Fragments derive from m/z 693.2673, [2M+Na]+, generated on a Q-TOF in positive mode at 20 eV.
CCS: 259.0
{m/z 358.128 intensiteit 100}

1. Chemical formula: C18H17N5O2
2. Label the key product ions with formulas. 358.128 C18H17N5NaO2+
3. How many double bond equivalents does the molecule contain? 13
